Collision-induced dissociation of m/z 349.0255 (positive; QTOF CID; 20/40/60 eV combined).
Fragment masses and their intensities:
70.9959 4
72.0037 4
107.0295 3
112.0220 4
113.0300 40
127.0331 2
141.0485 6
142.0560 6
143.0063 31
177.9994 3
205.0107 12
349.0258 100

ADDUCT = [M+H]+
PRECURSOR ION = C13H15ClFN2O2S2+
FORMULA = C13H14ClFN2O2S2
RDBE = 7
SMILES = c1cc(F)cc(Cl)c1CN(C)S(=O)(=O)c1sc(C)nc1C
NAME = N-[(2-chloro-4-fluorophenyl)methyl]-N,2,4-trimethyl-1,3-thiazole-5-sulfonamide
